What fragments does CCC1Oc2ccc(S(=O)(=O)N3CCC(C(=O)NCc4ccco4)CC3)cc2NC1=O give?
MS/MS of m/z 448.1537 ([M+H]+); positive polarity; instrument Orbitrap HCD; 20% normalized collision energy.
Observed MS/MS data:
|Product m/z|height|annotation|
|---:|---:|---:|
|81.0330|999|C5H5O+|
|323.1058|53|C15H19N2O4S+|
|351.1005|112|C16H19N2O5S+|
|366.1109|24|C16H20N3O5S+|
|448.1532|30|C21H26N3O6S+|
